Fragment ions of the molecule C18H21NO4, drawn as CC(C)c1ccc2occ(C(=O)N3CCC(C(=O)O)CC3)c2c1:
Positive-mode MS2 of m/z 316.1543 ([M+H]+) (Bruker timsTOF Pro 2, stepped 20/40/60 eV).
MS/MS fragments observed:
strong (>30%): 187.076
medium (5-30%): 115.055 144.057 145.029 316.155
weak (<5%): 89.039 112.076 116.062
